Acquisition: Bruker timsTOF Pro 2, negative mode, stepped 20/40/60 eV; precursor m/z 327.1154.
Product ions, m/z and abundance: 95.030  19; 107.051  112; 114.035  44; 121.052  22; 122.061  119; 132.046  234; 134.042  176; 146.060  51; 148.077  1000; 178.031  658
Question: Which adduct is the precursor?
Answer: [M-H]-
Question: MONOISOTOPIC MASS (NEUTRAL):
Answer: 328.1223
Question: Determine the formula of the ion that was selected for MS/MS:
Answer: C18H16FN2O3-
Question: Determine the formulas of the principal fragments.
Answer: 178.031 C9H5FNO2-, 148.077 C9H10NO-, 146.060 C9H8NO-, 134.042 C8H5FN-, 132.046 C8H6NO-, 122.061 C7H8NO-, 114.035 C8H4N-, 107.051 C7H7O-
Question: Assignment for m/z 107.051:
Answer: C7H7O-
Question: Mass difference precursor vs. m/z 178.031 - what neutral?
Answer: C9H11NO
Question: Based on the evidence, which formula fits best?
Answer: C18H17FN2O3
Question: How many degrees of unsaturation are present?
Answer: 11
Question: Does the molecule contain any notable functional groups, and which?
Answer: amide, benzene ring, aryl fluoride
Question: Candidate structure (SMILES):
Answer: Cc1ccc2c(c1)OCCN2C(=O)CNC(=O)c1cccc(F)c1
